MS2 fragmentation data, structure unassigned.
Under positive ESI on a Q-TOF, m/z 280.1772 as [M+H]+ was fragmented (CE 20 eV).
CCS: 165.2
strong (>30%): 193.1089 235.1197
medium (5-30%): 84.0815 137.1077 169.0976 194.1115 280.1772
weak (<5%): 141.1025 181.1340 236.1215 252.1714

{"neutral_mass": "279.1695", "precursor_ion": "C13H22N5O2+", "fragments": "235.1197 C11H15N4O2+, 193.1089 C9H13N4O+, 169.0976 C8H13N2O2+, 141.1025 C7H13N2O+, 137.1077 C8H13N2+, 84.0815 C5H10N+", "neutral_losses": "C2H7N (dimethylamine or ethylamine) to 235.1197", "diagnostic_ions": "84.0815 = tetrahydropyridinium (piperidine type)", "formula": "C13H21N5O2", "rdbe": "6", "groups": "amide, piperidine", "smiles": "CCNC(=O)CC1CCCCN1C(=O)c1cnnn1C"}
